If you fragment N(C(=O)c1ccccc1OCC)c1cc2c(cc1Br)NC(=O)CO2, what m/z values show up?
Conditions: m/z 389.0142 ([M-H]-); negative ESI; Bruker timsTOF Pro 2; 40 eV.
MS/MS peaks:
strong (>30%): 78.919 [Br-]
medium (5-30%): 105.046 133.037 251.049
weak (<5%): 281.098 309.083 [C17H13N2O4-] 389.011 [C17H14BrN2O4-]
Collision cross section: 185.3
